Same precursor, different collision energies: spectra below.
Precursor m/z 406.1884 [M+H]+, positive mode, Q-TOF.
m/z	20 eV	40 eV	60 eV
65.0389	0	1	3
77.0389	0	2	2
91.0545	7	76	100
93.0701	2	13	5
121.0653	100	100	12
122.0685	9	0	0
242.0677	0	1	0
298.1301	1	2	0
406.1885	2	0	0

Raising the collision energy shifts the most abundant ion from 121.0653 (C8H9O+) to 91.0545 (C7H7+).
Formula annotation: C22H23N5O3. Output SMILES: CCCCn1c(=O)[nH]c(=O)c2c1nc(-c1ccccn1)n2Cc1ccccc1OC.
